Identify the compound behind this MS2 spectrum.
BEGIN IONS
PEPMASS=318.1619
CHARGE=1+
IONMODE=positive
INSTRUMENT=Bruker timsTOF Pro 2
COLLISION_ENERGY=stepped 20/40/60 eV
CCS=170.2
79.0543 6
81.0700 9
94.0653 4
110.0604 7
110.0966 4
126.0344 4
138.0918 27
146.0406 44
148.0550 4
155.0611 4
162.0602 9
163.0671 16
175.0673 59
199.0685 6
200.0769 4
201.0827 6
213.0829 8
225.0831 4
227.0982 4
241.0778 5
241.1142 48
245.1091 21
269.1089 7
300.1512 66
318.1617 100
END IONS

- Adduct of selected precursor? [M+H]+
- What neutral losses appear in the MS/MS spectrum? H2O (water) to 300.1512
- Molecular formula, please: C17H20FN3O2
- Identified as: 2-[1-(7-fluoroisoquinolin-1-yl)-3-hydroxypiperidin-3-yl]-N-methylacetamide
- Compound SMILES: CNC(=O)CC1(O)CCCN(c2nccc3ccc(F)cc23)C1
